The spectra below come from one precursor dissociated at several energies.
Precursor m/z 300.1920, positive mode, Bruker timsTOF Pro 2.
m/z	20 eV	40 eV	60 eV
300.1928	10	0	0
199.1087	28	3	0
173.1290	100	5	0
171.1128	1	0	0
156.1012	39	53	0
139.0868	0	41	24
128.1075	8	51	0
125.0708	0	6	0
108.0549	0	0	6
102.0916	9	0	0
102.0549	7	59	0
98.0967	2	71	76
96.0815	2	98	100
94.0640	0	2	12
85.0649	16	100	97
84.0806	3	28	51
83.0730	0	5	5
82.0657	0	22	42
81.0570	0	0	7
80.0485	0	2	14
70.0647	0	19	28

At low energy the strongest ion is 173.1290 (C8H17N2O2+), but at high energy 96.0815 (C6H10N+) outgrows it.
adduct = [M+H]+
formula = C14H25N3O4
smiles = COCC(=O)N1CCC(NC(=O)NC2CC(OC)C2)CC1
